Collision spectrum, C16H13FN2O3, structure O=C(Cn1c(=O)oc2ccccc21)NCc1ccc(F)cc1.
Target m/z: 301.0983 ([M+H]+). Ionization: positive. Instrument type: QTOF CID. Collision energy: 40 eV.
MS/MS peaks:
"MZ","relative abundance","Ion"
"109.0446","100","C7H6F+"
"165.0664","6","C8H9N2O2+"
"165.0725","18",""
"183.0618","12",""
"183.0644","3",""
"185.0764","4",""
"186.0811","10",""
"195.0655","4",""
"197.0707","6",""
"210.0731","8",""
"211.0861","3",""
"211.0919","2",""
"212.0844","6",""
"238.0685","10",""
"256.0779","4",""
"282.0516","5",""
Collision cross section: 160.4
